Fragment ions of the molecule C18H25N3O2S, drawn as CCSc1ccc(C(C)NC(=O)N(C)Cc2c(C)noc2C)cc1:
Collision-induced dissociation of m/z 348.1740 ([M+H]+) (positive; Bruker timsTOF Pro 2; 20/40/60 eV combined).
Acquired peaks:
30-100%: [165.074]
5-30%: [103.055	104.062	110.060	135.027	136.034	137.043	348.175]
CCS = 186.8
